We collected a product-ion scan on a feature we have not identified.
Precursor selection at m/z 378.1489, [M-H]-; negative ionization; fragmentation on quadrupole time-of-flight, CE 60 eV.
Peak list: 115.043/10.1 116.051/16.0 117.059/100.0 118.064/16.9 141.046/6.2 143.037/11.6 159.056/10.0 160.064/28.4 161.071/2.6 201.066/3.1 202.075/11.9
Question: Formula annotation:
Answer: C18H25N3O4S
Question: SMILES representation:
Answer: CC1CC(C)CN(S(=O)(=O)Nc2ccc(C3CC(=O)NC(=O)C3)cc2)C1
